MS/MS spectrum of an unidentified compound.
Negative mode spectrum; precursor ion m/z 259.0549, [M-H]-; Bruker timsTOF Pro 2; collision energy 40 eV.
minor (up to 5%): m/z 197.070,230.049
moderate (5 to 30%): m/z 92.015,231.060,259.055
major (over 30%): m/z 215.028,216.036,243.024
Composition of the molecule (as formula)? C13H12N2O2S. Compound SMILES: CCc1c(C)sc2nc(-c3ccoc3)[nH]c(=O)c12.
